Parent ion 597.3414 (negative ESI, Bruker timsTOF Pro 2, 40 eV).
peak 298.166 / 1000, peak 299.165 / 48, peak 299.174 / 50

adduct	[2M-H]-
neutral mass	299.1733
formula	C15H25NO5
fragments	298.166 C15H24NO5-
